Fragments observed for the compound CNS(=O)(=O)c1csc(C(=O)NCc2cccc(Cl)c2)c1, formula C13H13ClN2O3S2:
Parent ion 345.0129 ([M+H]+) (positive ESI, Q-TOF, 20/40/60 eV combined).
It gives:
125.016 ... 1.00
345.014 ... 0.15
89.039 ... 0.09
203.979 ... 0.05
99.000 ... 0.05
CCS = 183.2
